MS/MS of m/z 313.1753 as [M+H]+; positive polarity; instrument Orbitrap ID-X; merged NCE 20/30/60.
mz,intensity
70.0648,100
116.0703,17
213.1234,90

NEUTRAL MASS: 312.1685
FORMULA: C15H24N2O5
NEUTRAL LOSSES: C5H8O2 (a Boc group, as isobutene + CO2) to 213.1234
NAME: Boc-Pro-Pro-OH
SMILES: CC(C)(C)OC(=O)N1CCCC1C(=O)N1CCCC1C(=O)O
